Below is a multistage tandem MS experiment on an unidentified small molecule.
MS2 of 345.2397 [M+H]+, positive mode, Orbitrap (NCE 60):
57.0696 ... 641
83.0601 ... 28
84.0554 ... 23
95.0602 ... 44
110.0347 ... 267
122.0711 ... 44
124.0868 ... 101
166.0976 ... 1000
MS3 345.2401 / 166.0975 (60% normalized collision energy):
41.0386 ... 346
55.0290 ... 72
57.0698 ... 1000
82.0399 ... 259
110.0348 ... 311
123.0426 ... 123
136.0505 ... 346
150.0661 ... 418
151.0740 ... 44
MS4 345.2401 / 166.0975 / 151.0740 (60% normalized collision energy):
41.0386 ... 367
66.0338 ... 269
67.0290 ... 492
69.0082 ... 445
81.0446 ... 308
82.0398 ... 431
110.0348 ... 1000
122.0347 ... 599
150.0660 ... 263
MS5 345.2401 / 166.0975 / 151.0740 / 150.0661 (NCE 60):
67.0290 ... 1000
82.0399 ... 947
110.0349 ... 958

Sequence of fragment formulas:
C18H29N6O+, minus C10H17N3 gives C8H12N3O+, minus CH3 gives C7H9N3O+, minus H gives C7H8N3O+
formula: C18H28N6O
smiles: Cc1nccc(CNC(=O)Nc2cc(C(C)(C)C)nn2C(C)(C)C)n1
